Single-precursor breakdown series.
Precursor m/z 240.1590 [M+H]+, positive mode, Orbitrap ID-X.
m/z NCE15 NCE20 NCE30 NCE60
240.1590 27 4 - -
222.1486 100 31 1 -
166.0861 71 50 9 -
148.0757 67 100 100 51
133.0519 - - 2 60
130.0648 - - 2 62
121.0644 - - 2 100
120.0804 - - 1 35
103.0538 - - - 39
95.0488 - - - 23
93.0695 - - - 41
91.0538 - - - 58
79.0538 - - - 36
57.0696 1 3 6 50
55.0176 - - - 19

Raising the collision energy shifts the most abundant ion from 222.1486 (C13H20NO2+) to 121.0644 (C8H9O+).
FRAGMENTS: 222.1486 C13H20NO2+, 166.0861 C9H12NO2+, 148.0757 C9H10NO+, 133.0519 C8H7NO+, 130.0648 C9H8N+, 121.0644 C8H9O+, 120.0804 C8H10N+, 103.0538 C8H7+
FORMULA: C13H21NO3
SMILES: CC(C)(C)NCC(O)c1ccc(O)c(CO)c1
NAME: Salbutamol
